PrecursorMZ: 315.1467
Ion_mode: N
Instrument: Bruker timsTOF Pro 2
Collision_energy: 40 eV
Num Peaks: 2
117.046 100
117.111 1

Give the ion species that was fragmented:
[M-H]-
Formula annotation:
C16H20N4O3
Interpreted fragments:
117.046 C7H5N2-
What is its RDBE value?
9
Propose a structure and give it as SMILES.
COCC(=O)N1CCC(NC(=O)c2n[nH]c3ccccc23)CC1
